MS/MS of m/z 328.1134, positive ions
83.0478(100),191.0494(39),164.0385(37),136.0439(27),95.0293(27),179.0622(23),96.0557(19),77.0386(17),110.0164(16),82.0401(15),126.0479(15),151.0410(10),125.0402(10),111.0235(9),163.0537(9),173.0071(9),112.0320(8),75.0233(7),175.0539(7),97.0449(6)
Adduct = [M+H]+
Candidate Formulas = C12H12F3N7O (+1.8 ppm), C14H18FN3O3S (+2.5 ppm), C11H14FN7O4 (-9.2 ppm); 58 CHNOPSFCl formulas within 10 ppm
Formula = C14H18FN3O3S
Precursor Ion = C14H19FN3O3S+
Fragments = 173.0071 C7H6FO2S+; 125.0402 C7H6FO+; 111.0235 C6H4FO+; 96.0557 C4H6N3+; 95.0293 C6H4F+; 82.0401 C3H4N3+; 77.0386 C6H5+; 75.0233 C6H3+
Smiles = COc1cc(S(=O)(=O)Nc2ccnn2CC(C)C)ccc1F
Instrument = Bruker timsTOF Pro 2
Collision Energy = 60 eV
Ccs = 173.8
